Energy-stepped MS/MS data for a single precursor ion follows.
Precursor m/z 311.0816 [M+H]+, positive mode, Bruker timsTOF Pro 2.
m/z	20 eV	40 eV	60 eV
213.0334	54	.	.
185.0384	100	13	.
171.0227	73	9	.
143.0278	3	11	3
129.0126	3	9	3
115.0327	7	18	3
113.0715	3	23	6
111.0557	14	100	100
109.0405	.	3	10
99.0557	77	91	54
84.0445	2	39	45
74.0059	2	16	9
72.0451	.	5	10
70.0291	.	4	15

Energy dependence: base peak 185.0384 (C7H9N2O2S+) at low CE -> 111.0557 (C5H7N2O+) at high CE.
Note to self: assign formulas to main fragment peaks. 213.0334 C8H9N2O3S+, 185.0384 C7H9N2O2S+, 171.0227 C6H7N2O2S+, 143.0278 C5H7N2OS+, 115.0327 C4H7N2S+, 113.0715 C5H9N2O+, 111.0557 C5H7N2O+, 99.0557 C4H7N2O+. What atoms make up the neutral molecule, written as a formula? C12H14N4O4S. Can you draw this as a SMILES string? C(=O)(CSCC(=O)Nc1cc(C)on1)Nc1cc(C)on1.
